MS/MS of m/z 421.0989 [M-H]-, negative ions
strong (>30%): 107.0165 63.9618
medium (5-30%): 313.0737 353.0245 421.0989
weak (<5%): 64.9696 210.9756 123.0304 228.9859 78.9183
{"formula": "C20H23ClN2O4S", "smiles": "CCCS(=O)(=O)N1CCCc2cc(NC(=O)c3cc(Cl)ccc3OC)ccc21", "instrument": "Orbitrap ID-X", "collision_energy": "stepped or merged NCE 15/20/60"}
